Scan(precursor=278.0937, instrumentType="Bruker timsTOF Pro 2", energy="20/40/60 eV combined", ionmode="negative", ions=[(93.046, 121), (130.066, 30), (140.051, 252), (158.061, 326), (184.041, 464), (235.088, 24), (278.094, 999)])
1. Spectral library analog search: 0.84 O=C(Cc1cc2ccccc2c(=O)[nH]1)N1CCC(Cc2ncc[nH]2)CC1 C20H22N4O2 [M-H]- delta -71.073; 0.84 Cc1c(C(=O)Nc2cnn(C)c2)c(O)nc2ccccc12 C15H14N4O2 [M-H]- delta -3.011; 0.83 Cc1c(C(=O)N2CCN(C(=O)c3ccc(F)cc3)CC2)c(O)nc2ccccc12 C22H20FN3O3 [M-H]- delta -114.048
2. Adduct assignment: [M-H]-
3. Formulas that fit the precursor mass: C9H18F4NO2P (-0.5 ppm), C16H13N3O2 (+0.7 ppm), C13H14FN3O3 (-3.4 ppm), C14H12F3N3 (+9.5 ppm), C12H19ClFNO3 (-9.9 ppm); 26 CHNOPSFCl formulas within 10 ppm
4. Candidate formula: C16H13N3O2
5. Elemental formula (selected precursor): C16H12N3O2-
6. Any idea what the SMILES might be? Cc1c(C(=O)Nc2ccncc2)c(O)nc2ccccc12
